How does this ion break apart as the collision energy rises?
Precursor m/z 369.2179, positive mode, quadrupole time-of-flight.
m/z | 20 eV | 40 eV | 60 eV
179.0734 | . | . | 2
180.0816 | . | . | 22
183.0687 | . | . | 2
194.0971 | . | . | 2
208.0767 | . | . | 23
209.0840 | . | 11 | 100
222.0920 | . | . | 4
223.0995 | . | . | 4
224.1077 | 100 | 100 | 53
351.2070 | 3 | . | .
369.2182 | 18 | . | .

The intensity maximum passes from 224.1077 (C15H14NO+) at low energy to 209.0840 (C14H11NO+) at high energy.
How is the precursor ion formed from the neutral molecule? [M+H]+. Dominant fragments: 224.1077 C15H14NO+, 209.0840 C14H11NO+, 208.0767 C14H10NO+, 180.0816 C13H10N+. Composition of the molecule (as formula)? C22H28N2O3. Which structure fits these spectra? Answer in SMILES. Cc1cccc(Nc2ccccc2C(=O)NCC2(CO)CCOCC2)c1C. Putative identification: 2-[(2,3-dimethylphenyl)amino]-N-{[4-(hydroxymethyl)oxan-4-yl]methyl}benzamide.
